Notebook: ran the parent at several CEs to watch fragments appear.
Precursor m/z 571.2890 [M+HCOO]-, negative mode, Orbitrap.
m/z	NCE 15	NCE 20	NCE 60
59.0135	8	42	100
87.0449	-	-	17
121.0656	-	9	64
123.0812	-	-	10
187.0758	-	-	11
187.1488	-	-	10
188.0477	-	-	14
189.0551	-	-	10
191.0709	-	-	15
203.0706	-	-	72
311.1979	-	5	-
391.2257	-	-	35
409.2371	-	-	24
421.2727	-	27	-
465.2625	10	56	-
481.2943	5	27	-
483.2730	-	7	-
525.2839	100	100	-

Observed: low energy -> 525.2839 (C31H41O7-) base peak; high energy -> 59.0135 (C2H3O2-) base peak.
FORMULA	C31H42O7
NAME	Helvolinic acid
SMILES	CC(=O)OC1CC2(C)C(CCC3C4(C)C=CC(=O)C(C)C4C(O)C(=O)C32C)C1=C(CCC=C(C)C)C(=O)O
REPORTED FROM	Chaetomidium setosum, Cephalosporium caerulens
